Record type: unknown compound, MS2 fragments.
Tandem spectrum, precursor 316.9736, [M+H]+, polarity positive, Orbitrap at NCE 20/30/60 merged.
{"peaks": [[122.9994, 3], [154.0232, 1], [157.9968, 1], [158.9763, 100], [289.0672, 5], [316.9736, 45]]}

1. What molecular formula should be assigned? C12H10Cl2N2S2
2. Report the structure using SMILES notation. CSc1nccc(SCc2ccc(Cl)cc2Cl)n1
